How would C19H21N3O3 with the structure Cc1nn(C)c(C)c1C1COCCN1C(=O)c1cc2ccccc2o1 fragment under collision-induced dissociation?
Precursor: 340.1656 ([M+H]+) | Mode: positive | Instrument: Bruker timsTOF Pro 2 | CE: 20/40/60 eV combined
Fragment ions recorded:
89.0390, 186 C7H5+; 111.0921, 31 C6H11N2+; 145.0287, 999 C9H5O2+; 153.1024, 74 C8H13N2O+; 188.0710, 115 C11H10NO2+; 230.0814, 228 C13H12NO3+; 340.1660, 449 C19H22N3O3+
CCS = 185.4
